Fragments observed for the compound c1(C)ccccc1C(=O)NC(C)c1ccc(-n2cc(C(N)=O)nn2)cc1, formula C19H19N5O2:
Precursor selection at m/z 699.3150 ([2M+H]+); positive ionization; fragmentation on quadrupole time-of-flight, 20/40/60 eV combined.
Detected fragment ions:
strong (>30%): 350.161 187.087
medium (5-30%): 170.060 215.093 120.082 144.082 136.076
weak (<5%): 119.050
Ion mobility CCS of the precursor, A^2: 263.9
